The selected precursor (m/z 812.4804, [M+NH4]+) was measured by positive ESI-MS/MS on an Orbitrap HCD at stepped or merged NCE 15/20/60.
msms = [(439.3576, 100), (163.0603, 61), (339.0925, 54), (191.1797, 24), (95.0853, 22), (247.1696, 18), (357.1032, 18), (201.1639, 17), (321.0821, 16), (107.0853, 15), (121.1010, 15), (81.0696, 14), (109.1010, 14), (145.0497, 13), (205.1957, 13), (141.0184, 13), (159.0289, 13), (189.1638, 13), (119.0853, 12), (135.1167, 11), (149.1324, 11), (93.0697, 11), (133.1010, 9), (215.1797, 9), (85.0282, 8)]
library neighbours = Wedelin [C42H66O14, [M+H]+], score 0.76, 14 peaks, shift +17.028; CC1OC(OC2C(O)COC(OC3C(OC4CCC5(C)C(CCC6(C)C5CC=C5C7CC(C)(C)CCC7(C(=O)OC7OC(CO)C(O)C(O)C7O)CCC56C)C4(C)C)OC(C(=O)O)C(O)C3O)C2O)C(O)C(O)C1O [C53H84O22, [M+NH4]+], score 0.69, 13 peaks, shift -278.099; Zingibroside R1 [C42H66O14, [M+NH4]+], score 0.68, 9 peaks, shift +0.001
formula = C42H66O14
fragments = 439.3576 C30H47O2+; 357.1032 C12H21O12+; 339.0925 C12H19O11+; 247.1696 C16H23O2+; 201.1639 C15H21+; 191.1797 C14H23+; 163.0603 C6H11O5+; 95.0853 C7H11+
class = Lipids and lipid-like molecules > Prenol lipids > Terpene glycosides
smiles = CC1(C)CCC2(C(=O)O)CCC3(C)C(=CCC4C5(C)CCC(OC6OC(C(=O)O)C(O)C(OC7OC(CO)C(O)C(O)C7O)C6O)C(C)(C)C5CCC43C)C2C1
name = Calenduloside G
reported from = Aralia elata, Aralia armata
